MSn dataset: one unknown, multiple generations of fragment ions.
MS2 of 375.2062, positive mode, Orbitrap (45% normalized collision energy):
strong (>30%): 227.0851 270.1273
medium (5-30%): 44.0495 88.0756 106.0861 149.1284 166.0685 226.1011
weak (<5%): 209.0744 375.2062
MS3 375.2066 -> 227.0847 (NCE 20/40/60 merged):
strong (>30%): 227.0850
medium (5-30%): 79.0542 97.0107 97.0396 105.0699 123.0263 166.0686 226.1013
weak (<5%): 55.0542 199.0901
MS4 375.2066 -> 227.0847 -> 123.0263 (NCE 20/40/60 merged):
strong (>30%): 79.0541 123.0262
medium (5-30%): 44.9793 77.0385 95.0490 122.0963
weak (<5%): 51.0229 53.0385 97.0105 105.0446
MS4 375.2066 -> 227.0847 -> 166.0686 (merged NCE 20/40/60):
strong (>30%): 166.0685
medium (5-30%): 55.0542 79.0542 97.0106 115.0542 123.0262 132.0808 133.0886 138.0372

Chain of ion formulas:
C16H31N4O4S+ -(C6H16N2O2)-> C10H15N2O2S+ -(C3H8N2O2)-> C7H7S+
C16H31N4O4S+ -(C6H16N2O2)-> C10H15N2O2S+ -(CH3NO2)-> C9H12NS+
Determine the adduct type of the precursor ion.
[M+H]+
So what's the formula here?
C16H30N4O4S
Structure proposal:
NCCOCCOCCNC(=O)CCCCC1SCC2NC(=O)NC21
